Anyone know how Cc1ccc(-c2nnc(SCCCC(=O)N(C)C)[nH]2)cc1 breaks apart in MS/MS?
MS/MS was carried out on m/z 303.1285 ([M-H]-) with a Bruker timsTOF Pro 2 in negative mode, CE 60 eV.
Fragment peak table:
- s (>30%): 158.0720, 190.0441
- m (5-30%): 116.0503, 161.0300
- w (<5%): 72.9867, 147.0147, 130.0537
CCS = 176.6
